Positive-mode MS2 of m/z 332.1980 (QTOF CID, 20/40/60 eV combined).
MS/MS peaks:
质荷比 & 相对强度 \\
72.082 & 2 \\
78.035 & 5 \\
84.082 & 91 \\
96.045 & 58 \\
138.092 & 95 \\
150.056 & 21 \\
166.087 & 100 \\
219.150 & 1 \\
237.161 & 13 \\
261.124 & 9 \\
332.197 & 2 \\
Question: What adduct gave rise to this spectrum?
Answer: [M+H]+
Question: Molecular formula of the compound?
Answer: C18H25N3O3
Question: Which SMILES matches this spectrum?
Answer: O=C(CCn1ccccc1=O)NC1(C(=O)NCC2CC2)CCCC1
